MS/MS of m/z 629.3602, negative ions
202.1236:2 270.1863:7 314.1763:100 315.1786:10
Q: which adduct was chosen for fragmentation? [2M-H]-
Molecular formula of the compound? C19H25NO3
Which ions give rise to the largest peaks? 314.1763 C19H24NO3-, 270.1863 C18H24NO-
Which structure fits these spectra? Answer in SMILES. CC1(C(=O)O)CCN(C(=O)C2CCC(c3ccccc3)CC2)C1
Instrument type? Bruker timsTOF Pro 2
Which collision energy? 40 eV
CCS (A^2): 258.3
